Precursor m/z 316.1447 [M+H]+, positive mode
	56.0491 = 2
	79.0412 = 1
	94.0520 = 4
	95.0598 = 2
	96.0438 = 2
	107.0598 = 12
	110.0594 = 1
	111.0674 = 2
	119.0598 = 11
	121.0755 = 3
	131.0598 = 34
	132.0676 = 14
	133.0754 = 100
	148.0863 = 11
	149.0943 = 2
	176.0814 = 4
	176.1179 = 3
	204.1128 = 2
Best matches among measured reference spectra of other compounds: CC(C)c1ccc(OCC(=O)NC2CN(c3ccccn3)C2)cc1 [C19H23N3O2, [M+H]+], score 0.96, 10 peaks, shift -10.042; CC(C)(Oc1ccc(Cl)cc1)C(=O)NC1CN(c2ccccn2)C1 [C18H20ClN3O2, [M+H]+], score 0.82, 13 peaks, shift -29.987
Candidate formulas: C12H18F5N3O (+1.3 ppm), C17H18FN3O2 (-2.8 ppm), C12H21N5O3S (+2.9 ppm), C10H23F2N5S2 (+3.6 ppm), C15H17F4N3 (+5.0 ppm); 21 CHNOPSFCl formulas within 5 ppm
Neutral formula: C17H18FN3O2
Can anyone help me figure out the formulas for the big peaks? 133.0754 C8H9N2+, 132.0676 C8H8N2+, 131.0598 C8H7N2+
What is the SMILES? CC(Oc1ccccc1F)C(=O)NC1CN(c2ccccn2)C1
Which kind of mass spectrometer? Orbitrap ID-X
CE: 60% (normalized)
